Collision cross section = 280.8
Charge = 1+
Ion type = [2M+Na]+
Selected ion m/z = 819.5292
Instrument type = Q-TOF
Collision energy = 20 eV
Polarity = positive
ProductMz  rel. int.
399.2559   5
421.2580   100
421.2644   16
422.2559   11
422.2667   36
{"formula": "C23H34N4O2", "precursor_ion": "C46H68N8NaO4+", "fragments": "421.2580 C23H34N4NaO2+"}
